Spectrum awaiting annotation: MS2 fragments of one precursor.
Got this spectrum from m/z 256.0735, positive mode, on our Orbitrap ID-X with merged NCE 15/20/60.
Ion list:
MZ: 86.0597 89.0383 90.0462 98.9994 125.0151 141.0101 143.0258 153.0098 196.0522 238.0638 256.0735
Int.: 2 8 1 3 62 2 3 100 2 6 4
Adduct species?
[M+H]+
Elemental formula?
C12H14ClNO3
Which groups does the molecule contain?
carboxylic acid, amide, benzene ring, aryl chloride
Structure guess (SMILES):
CC(CC(=O)O)NC(=O)c1ccc(Cl)cc1C
